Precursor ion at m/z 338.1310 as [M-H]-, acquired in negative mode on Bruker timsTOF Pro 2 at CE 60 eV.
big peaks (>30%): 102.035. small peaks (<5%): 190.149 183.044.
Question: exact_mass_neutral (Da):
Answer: 339.1383
Question: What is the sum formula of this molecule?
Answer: C19H18FN3O2
Question: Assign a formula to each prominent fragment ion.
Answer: 102.035 C7H4N-
Question: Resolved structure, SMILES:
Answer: CC(C)(NC(=O)CNC(=O)c1ccc(C#N)cc1)c1ccc(F)cc1
